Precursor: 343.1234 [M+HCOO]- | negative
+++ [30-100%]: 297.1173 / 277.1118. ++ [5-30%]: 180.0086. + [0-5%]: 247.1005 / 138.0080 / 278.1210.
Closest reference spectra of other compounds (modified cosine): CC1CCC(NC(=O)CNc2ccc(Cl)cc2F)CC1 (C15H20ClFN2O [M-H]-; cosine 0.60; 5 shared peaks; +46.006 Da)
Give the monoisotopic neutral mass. 298.1248
Assigned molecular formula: C15H20ClFN2O
Label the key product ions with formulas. 297.1173 C15H19ClFN2O-; 277.1118 C15H18ClN2O-; 247.1005 C14H16ClN2-
What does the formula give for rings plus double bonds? 6
Proposed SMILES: CC1CCCCC1NC(=O)CNc1ccc(Cl)cc1F
Identity: 2-[(4-chloro-2-fluorophenyl)amino]-N-(2-methylcyclohexyl)acetamide
MS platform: Bruker timsTOF Pro 2
Collision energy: 20 eV
CCS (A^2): 179.6
